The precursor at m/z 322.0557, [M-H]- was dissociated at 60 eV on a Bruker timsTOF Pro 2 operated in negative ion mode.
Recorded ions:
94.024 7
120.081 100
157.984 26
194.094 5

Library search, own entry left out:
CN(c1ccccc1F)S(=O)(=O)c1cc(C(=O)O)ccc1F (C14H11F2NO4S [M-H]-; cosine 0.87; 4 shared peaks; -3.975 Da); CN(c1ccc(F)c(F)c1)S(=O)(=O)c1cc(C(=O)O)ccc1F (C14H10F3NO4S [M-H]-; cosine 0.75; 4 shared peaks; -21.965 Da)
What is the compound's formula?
C15H14FNO4S
Formula, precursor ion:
C15H13FNO4S-
Proposed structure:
c1(C)ccc(N(C)S(=O)(=O)c2ccc(F)c(C(=O)O)c2)cc1
